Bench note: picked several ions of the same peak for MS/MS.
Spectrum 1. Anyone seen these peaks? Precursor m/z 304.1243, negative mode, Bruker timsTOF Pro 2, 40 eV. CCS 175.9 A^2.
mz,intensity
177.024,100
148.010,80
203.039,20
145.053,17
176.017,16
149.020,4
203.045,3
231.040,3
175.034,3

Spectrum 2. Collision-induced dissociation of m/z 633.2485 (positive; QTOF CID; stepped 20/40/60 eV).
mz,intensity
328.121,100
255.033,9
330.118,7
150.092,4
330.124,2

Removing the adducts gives 305.1316 from 304.1243 as [M-H]-; 305.1296 from 633.2485 as [2M+Na]+.
{"formula": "C14H19N5OS", "fragments": "from the [M-H]- precursor, 145.053 C7H5N4-", "name": "N,N-diethyl-2-{[5-(pyridin-2-yl)-1H-1,2,4-triazol-3-yl]sulfanyl}propanamide", "smiles": "CCN(CC)C(=O)C(C)Sc1n[nH]c(-c2ccccn2)n1"}
